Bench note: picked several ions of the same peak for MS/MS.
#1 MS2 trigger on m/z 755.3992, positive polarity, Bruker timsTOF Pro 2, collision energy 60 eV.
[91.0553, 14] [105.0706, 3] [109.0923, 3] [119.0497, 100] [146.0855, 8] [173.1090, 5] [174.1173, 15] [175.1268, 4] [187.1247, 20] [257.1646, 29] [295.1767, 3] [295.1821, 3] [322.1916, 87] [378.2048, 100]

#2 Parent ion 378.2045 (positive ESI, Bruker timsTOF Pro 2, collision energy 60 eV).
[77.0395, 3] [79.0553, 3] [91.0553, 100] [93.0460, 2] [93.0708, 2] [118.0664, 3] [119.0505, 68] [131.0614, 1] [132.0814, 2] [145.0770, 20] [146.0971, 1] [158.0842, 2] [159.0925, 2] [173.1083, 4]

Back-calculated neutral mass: 377.1960 from 755.3992 as [2M+H]+, 377.1972 from 378.2045 as [M+H]+.
FORMULA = C20H23N7O
FRAGMENTS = from the [M+H]+ precursor, 145.0770 C9H9N2+, 119.0505 C8H7O+, 118.0664 C8H8N+, 91.0553 C7H7+, 79.0553 C6H7+
SMILES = Cc1ccccc1C(=O)NCC12CCCC1CN(c1ccc3nnnn3n1)C2
